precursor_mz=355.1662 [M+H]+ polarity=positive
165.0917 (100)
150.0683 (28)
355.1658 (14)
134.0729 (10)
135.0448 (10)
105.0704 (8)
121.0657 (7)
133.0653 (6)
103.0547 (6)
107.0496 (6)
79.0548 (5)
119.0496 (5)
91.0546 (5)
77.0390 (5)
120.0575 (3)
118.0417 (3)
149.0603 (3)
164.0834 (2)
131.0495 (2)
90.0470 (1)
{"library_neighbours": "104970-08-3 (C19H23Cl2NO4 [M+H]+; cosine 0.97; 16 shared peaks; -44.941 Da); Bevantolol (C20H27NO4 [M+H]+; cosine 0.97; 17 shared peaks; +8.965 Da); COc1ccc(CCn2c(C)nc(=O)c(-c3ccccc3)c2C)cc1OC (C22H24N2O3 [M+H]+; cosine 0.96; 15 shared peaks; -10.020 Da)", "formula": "C20H22N2O4", "fragments": "165.0917 C10H13O2+; 150.0683 C9H10O2+; 134.0729 C9H10O+", "diagnostic_ions": "121.0657 = methoxybenzyl; 107.0496 = hydroxybenzyl; 91.0546 = benzyl/tropylium", "groups": "amide, methoxy, nitrile, benzene ring", "smiles": "COc1ccc(CCN(C)C(=O)COc2cccc(C#N)c2)cc1OC", "name": "2-(3-cyanophenoxy)-N-[2-(3,4-dimethoxyphenyl)ethyl]-N-methylacetamide", "instrument": "Bruker timsTOF Pro 2", "collision_energy": "stepped 20/40/60 eV", "ccs": "179.3"}
